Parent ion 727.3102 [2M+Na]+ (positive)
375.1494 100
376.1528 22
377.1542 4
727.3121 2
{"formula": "C18H22F2N2O3", "instrument": "Bruker timsTOF Pro 2", "collision_energy": "20 eV", "ccs": "269.5"}
